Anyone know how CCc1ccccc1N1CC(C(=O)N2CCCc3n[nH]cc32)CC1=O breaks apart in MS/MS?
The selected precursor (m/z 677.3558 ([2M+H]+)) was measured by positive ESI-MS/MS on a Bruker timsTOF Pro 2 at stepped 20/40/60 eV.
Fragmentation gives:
339.1822; 100 = C19H23N4O2+ | 134.0970; 31 = C9H12N+ | 206.0929; 31 = C10H12N3O2+ | 178.0980; 13 = C9H12N3O+ | 119.0733; 2 = C8H9N+
